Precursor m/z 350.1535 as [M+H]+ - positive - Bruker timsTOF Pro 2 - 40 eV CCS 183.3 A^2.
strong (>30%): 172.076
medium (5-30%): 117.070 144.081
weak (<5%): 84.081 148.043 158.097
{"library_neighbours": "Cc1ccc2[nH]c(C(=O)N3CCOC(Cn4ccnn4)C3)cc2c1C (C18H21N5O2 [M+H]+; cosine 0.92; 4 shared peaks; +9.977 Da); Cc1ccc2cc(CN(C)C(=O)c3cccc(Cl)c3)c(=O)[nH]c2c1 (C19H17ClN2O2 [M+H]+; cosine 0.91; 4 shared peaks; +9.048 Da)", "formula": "C17H23N3O3S", "fragments": "172.076 C11H10NO+; 144.081 C10H10N+; 84.081 C5H10N+", "diagnostic_ions": "84.081 = tetrahydropyridinium (piperidine type)", "smiles": "CNS(=O)(=O)C1CCN(C(=O)c2cc3c(C)cc(C)cc3[nH]2)CC1"}
